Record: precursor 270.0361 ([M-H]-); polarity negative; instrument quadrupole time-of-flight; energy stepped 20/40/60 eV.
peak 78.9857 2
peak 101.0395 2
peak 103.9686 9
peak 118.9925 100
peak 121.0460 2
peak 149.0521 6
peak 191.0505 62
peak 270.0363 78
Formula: C10H10FN3O3S
Precursor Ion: C10H9FN3O3S-
Smiles: Cc1ccc(F)cc1-c1nnc(NS(C)(=O)=O)o1
